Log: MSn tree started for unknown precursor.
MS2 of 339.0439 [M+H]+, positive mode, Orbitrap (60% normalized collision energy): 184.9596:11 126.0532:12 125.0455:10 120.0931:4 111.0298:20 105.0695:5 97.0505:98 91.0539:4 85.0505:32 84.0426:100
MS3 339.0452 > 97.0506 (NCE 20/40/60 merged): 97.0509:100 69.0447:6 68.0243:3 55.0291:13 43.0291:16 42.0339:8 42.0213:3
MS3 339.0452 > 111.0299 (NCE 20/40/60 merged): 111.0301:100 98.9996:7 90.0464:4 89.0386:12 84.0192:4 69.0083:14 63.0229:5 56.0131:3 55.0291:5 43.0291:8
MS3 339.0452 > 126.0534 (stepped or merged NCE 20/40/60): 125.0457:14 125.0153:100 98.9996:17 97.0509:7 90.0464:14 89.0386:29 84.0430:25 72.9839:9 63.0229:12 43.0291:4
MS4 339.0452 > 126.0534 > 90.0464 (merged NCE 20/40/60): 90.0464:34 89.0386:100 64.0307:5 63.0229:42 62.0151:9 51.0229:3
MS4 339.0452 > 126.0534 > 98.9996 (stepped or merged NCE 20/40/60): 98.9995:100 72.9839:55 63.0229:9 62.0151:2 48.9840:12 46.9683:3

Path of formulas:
C13H16BrN4O2+ -(C10H11BrO2)-> C3H5N4+
C13H16BrN4O2+ -(C10H13BrO)-> C3H3N4O+
C13H16BrN4O2+ -(C9H10BrO)-> C4H6N4O+
Question: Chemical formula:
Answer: C13H15BrN4O2
Question: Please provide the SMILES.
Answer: CC(C)c1ccc(OCC(=O)Nc2ncn[nH]2)c(Br)c1
